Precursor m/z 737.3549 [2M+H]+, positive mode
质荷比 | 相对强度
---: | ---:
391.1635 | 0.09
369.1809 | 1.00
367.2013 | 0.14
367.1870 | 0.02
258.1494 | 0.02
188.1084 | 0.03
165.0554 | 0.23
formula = C21H24N2O4
smiles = C1CCCN1C(=O)c1ccc(CNC(=O)c2cccc(OC)c2OC)cc1
instrument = Bruker timsTOF Pro 2
collision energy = 40 eV
ccs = 265.5
